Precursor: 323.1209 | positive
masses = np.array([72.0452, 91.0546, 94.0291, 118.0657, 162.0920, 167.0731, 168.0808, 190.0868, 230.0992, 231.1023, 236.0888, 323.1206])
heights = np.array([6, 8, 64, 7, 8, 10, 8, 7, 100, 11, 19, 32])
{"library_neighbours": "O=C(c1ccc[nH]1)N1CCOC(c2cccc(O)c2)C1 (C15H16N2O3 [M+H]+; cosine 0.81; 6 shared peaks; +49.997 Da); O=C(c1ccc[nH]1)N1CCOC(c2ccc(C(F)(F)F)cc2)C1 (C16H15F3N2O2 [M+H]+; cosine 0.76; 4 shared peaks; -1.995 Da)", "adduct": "[M+H]+", "candidate_formulas": "C8H18ClF3N6O2 (+1.4 ppm), C16H16F2N2O3 (+2.2 ppm), C18H23ClOS (-6.8 ppm); 60 CHNOPSFCl formulas within 10 ppm", "formula": "C16H16F2N2O3", "smiles": "O=C(c1ccc[nH]1)N1CCOC(c2cccc(OC(F)F)c2)C1", "name": "2-[3-(difluoromethoxy)phenyl]-4-(1H-pyrrole-2-carbonyl)morpholine", "instrument": "Bruker timsTOF Pro 2", "collision_energy": "20/40/60 eV combined", "ccs": "165.4"}
